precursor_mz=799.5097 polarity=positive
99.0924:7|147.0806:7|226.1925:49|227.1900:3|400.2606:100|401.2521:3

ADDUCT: [2M+H]+
FORMULA: C23H33N3O3
SMILES: O=C(CN1CCN(C(=O)C2CCCc3c(O)cccc32)CC1)NC1CCCCC1
INSTRUMENT: Bruker timsTOF Pro 2
COLLISION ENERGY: stepped 20/40/60 eV
CCS: 287.0
